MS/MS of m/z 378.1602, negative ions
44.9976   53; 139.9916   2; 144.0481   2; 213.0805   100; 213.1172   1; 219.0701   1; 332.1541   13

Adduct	[M+HCOO]-
Candidate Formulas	C16H23N5OS (-1.0 ppm), C10H22F3N5O4 (-1.2 ppm), C8H25ClFN9S (-1.9 ppm), C17H29Cl2NO (-1.9 ppm); 17 CHNOPSFCl formulas within 5 ppm
Formula	C16H23N5OS
Fragments	332.1541 C16H22N5OS-, 213.0805 C8H13N4OS-
Smiles	C(=O)(CSc1nncn1NCc1ccc(C)cc1)NC(C)(C)C
Instrument	Orbitrap ID-X
Collision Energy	20% (normalized)
